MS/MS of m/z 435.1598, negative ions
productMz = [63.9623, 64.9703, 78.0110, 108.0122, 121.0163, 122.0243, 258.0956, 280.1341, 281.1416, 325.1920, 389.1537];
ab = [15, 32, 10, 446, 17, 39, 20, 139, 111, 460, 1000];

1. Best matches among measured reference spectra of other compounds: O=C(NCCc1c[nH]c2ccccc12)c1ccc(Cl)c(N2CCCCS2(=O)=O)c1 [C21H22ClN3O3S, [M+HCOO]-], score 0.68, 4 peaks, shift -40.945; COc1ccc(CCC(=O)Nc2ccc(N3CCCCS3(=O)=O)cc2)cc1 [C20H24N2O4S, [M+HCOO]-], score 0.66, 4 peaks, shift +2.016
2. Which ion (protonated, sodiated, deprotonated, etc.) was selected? [M+HCOO]-
3. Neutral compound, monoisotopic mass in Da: 390.1613
4. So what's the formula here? C20H26N2O4S
5. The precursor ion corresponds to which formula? C21H27N2O6S-
6. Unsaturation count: 9
7. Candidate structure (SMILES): Cc1cccc(C2(NC(=O)c3cc(S(=O)(=O)N(C)C)oc3C)CCCC2)c1
8. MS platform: Bruker timsTOF Pro 2
9. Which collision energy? 20/40/60 eV combined
10. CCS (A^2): 204.1
